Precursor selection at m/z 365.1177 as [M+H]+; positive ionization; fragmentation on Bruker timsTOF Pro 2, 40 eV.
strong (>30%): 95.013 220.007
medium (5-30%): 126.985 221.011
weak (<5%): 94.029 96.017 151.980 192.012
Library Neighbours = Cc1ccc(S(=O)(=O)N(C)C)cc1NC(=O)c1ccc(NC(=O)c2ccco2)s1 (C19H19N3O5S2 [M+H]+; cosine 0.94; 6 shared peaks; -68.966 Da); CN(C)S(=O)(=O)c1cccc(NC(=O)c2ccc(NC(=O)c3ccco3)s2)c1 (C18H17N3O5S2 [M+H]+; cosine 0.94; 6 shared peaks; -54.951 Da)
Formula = C17H20N2O5S
Fragments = 220.007 C10H6NO3S+, 95.013 C5H3O2+
Groups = ester; amide; methoxy; furan; thiophene
Smiles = COC(=O)C(CC(C)C)NC(=O)c1ccc(NC(=O)c2ccco2)s1
